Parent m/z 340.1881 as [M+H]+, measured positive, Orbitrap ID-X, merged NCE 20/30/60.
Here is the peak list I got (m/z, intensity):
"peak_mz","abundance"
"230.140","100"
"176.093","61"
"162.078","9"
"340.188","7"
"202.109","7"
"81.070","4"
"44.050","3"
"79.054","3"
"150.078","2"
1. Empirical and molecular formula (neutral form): C17H21N7O
2. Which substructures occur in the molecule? aniline nitrogen; piperidine; pyrazole; pyrimidine
3. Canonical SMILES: Cc1cnc(OCC2CCCN(c3ncnc4c3cnn4C)C2)nc1
